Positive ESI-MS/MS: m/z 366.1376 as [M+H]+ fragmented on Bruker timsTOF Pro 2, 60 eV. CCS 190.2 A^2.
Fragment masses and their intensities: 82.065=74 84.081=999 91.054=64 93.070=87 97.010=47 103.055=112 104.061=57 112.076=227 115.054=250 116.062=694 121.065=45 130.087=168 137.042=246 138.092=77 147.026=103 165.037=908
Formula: C18H23NO5S
Smiles: CC1(C(=O)O)CCN(C(=O)CCS(=O)(=O)c2ccc3c(c2)CCC3)C1
Name: 1-[3-(2,3-dihydro-1H-indene-5-sulfonyl)propanoyl]-3-methylpyrrolidine-3-carboxylic acid
